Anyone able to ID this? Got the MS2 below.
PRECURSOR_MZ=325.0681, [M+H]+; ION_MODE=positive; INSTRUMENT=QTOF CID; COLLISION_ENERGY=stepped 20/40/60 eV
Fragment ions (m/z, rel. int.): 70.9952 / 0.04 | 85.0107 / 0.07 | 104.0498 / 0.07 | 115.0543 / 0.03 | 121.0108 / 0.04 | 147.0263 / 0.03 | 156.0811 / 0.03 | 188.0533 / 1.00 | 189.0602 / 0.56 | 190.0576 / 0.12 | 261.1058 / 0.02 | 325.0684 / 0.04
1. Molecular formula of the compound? C14H16N2O3S2
2. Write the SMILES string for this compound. CNC(=O)CS(=O)(=O)Cc1sc(-c2ccccc2)nc1C
